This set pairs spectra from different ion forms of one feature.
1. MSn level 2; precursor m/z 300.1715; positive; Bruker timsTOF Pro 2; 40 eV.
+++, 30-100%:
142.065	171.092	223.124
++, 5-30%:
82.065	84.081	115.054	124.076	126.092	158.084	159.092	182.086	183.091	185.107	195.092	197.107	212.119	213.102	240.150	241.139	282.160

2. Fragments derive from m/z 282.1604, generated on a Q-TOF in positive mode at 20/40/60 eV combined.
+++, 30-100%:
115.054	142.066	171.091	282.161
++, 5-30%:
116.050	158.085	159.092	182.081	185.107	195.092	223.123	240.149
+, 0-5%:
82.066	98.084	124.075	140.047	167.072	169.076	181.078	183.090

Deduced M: 299.1642 from 300.1715 as [M+H]+; 299.1637 from 282.1604 as [M+H-H2O]+.
- Which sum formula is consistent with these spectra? C17H21N3O2
- Fragment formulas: from the [M+H-H2O]+ precursor, 240.149 C15H18N3+; 223.123 C15H15N2+; 195.092 C13H11N2+; 171.091 C11H11N2+; 142.066 C10H8N+
- Structure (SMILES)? CC(=O)NC1CCCN(c2nc3ccccc3cc2CO)C1
